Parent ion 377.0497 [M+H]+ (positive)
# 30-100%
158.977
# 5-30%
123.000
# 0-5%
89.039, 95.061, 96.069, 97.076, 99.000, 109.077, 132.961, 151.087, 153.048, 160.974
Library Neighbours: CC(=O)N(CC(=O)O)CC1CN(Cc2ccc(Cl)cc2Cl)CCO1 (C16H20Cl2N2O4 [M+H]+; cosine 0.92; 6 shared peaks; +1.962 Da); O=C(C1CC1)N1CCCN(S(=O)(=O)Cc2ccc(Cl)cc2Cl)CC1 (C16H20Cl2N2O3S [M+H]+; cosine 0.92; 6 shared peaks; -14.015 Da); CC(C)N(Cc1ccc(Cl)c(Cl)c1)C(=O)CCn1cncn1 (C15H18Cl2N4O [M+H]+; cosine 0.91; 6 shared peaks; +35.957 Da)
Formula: C15H18Cl2N2O3S
Fragments: 123.000 C5H3N2S+, 95.061 C5H7N2+, 89.039 C7H5+
Smiles: COCCn1c(S(=O)(=O)Cc2c(Cl)cccc2Cl)nc(C)c1C
Instrument: Bruker timsTOF Pro 2
Collision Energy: 60 eV
Ccs: 174.2
